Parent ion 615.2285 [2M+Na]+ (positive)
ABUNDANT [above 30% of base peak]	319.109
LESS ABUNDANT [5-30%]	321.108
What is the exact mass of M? 296.1195
What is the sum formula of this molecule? C14H20N2O3S
MS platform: Bruker timsTOF Pro 2
CE: 20/40/60 eV combined
CCS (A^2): 242.4
